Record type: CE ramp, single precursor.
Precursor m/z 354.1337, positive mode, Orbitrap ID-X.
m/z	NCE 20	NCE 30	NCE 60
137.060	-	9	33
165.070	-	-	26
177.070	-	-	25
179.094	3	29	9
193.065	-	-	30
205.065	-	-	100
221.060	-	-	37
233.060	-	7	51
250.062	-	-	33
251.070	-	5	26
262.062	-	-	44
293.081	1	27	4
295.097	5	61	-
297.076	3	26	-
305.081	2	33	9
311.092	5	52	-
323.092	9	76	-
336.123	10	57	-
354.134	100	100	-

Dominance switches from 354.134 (C20H20NO5+) to 205.065 (C15H9O+) across the collision energy range.
{"adduct": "[M+H]+", "fragments": "336.123 C20H18NO4+, 323.092 C19H15O5+, 311.092 C18H15O5+, 305.081 C19H13O4+, 297.076 C17H13O5+, 295.097 C18H15O4+, 293.081 C18H13O4+, 262.062 C17H10O3+", "formula": "C20H19NO5", "np_class": "Alkaloids / Tyrosine alkaloids / Aporphine alkaloids", "name": "Parfumine", "smiles": "O1COc2ccc3c(c21)C(=O)C1(C3)c2cc(O)c(OC)cc2CCN1C", "reported_from": "Fumaria parviflora, Fumaria vaillantii and 11 more"}
